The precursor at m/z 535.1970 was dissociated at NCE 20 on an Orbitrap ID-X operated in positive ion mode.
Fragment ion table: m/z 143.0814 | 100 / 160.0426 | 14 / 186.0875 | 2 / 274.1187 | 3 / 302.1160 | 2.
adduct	[M+NH4]+
neutral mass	517.1631
formula	C23H27N5O7S
class	Carboxylic acids and derivatives / Amino acids, peptides, and analogues
smiles	O=C(NC1C(=O)N2C1SC(C)(C)C2C(=O)O)C(NC(=O)N1CCN(CC)C(=O)C1=O)c1ccccc1
name	piperacillin
